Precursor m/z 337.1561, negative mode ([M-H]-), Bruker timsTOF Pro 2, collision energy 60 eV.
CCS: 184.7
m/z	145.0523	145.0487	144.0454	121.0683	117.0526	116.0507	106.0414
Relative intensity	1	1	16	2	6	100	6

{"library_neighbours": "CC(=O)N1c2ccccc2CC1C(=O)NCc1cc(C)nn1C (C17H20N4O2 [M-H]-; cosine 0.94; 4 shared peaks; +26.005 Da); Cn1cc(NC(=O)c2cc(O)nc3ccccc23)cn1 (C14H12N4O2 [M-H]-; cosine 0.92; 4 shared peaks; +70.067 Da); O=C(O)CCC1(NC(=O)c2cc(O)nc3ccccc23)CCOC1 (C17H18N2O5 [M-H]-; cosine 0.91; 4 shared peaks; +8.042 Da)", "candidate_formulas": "C20H22N2O3 (+1.0 ppm), C13H27N2O6P (+8.0 ppm), C8H19F5N8O (+9.4 ppm); 45 CHNOPSFCl formulas within 10 ppm", "formula": "C20H22N2O3", "fragments": "144.0454 C9H6NO-; 116.0507 C8H6N-; 106.0414 C7H6O-", "smiles": "c1(C)cc(CNC(=O)C2Cc3ccccc3N2C(C)=O)cc(OC)c1"}
